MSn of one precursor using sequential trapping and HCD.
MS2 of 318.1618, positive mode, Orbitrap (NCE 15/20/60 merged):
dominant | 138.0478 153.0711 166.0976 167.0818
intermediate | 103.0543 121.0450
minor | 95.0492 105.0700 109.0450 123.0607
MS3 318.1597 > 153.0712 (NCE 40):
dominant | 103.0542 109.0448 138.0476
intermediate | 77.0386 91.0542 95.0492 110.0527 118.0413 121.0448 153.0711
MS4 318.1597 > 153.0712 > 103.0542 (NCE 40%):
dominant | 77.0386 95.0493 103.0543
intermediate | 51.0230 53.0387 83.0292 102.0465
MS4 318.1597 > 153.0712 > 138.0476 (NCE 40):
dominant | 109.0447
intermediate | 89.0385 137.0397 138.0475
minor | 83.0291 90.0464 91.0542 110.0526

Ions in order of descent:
C17H21FN3O2+ -(C8H11N3O)-> C9H10FO+ -(CH3FO)-> C8H7+
C17H21FN3O2+ -(C8H11N3O)-> C9H10FO+ -(CH3)-> C8H7FO+
Precursor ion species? [M+H]+
So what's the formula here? C17H20FN3O2
SMILES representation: COc1ccc(C(C)NC(=O)c2cn3c(n2)CCCC3)cc1F
